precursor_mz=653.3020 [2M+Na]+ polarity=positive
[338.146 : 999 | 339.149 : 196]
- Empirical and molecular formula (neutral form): C15H20F3N3O
- Instrument: Bruker timsTOF Pro 2
- CE: stepped 20/40/60 eV
- Collision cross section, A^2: 258.4
